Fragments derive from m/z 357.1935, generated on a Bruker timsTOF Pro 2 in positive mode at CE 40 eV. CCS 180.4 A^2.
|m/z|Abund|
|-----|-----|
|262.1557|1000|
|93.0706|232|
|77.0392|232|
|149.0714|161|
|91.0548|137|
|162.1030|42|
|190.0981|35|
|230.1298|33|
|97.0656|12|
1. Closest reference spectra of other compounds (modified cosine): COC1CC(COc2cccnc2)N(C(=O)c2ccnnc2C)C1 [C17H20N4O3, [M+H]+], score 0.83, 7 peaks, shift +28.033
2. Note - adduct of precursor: [M+H]+
3. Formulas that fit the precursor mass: C10H29N8O2PS (-2.7 ppm), C19H24N4O3 (+3.9 ppm), C16H28ClF3N2O (+5.6 ppm), C14H24F4N4O2 (+7.5 ppm); 48 CHNOPSFCl formulas within 10 ppm
4. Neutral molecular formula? C19H24N4O3
5. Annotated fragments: 262.1557 C14H20N3O2+, 162.1030 C9H12N3+, 149.0714 C8H9N2O+
6. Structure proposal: CCc1nnc(C)cc1C(=O)N1CC(OC)CC1COc1cccnc1
